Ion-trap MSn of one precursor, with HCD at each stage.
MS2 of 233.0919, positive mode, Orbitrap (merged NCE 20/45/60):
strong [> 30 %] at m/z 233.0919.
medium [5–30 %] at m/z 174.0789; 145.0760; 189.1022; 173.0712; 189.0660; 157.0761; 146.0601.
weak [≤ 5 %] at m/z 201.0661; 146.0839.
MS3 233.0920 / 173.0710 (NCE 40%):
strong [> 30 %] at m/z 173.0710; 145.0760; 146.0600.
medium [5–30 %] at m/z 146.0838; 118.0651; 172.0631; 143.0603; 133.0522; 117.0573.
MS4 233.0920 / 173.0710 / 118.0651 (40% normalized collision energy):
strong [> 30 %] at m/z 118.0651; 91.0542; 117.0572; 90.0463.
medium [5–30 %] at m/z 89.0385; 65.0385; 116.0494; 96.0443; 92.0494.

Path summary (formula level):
C12H13N2O3+, minus C2H4O2 gives C10H9N2O+, minus C2HNO gives C8H8N+
ADDUCT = [M+H]+
FORMULA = C12H12N2O3
SMILES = COc1ccccc1-n1ncc(C(=O)O)c1C
